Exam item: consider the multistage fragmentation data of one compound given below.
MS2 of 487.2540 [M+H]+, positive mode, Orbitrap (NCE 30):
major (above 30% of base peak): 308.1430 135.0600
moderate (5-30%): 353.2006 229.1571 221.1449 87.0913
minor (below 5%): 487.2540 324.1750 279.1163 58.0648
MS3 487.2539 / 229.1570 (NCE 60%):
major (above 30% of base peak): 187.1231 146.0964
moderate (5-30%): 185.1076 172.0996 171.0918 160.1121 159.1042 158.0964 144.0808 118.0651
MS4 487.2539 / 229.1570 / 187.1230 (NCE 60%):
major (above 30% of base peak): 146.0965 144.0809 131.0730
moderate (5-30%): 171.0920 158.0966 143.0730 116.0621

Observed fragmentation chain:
C26H36FN4O2S+, minus C12H17FNO2S gives C14H19N3+, minus C2H4N gives C12H15N2+
What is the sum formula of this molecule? C26H35FN4O2S. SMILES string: CN(C)C1CN(C2CCc3cccc(F)c32)CC1c1ccc(N2CCN(S(C)(=O)=O)CC2)cc1.
